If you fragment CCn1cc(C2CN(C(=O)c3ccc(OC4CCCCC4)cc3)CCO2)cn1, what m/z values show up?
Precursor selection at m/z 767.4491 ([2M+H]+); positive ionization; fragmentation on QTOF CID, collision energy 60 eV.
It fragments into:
high at m/z 121.029 [C7H5O2+]	123.056 [C6H7N2O+]	203.109	215.119	302.150 [C16H20N3O3+]	384.230 [C22H30N3O3+].
mid at m/z 162.092 [C10H12NO+]	165.055	167.086 [C13H11+]	206.085	288.159 [C17H22NO3+].
low at m/z 97.078 [C5H9N2+]	167.082	182.129 [C9H16N3O+]	208.108 [C10H14N3O2+]	244.169 [C16H22NO+]	313.190.
Ion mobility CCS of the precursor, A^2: 290.8
